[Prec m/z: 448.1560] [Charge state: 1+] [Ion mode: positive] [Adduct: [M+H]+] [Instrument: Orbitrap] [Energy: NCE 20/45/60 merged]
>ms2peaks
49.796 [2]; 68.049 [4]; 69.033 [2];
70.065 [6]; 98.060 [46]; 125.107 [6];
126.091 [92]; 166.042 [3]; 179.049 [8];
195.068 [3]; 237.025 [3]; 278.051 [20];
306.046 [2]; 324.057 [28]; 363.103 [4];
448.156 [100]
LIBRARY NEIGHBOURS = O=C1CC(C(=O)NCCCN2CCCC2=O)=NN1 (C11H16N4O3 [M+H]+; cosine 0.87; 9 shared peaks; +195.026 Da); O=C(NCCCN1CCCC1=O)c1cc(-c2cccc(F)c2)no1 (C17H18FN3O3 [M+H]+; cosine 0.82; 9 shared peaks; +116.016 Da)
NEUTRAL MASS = 447.1496
FORMULA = C21H26ClN5O2S
SMILES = s1cc(C(=O)NCCCN2CCCC2=O)nc1N1CCN(c2ccc(Cl)cc2)CC1
